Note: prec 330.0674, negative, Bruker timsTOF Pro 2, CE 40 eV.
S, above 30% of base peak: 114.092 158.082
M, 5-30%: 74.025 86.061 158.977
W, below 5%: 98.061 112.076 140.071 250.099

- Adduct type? [M-H]-
- Write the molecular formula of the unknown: C15H19Cl2NO3
- Predicted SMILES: CCC(C)C(=O)N(CCc1ccc(Cl)cc1Cl)CC(=O)O
